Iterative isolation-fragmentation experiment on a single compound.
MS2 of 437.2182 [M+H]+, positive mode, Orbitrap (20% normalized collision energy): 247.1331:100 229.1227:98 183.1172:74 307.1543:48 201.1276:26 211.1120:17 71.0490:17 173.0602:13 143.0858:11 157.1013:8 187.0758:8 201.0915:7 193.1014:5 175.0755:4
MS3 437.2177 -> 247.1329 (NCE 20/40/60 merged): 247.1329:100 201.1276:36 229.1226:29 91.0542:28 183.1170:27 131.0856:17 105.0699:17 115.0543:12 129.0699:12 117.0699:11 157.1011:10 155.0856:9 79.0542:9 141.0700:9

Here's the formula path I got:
C23H33O8+ -(C8H14O5)-> C15H19O3+
Question: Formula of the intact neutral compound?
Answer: C23H32O8
Question: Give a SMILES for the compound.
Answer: C=C1C(=O)OC2CC(COC(=O)C(C)C)=C(C(C)CCCOC(C)=O)C(OC(C)=O)C12
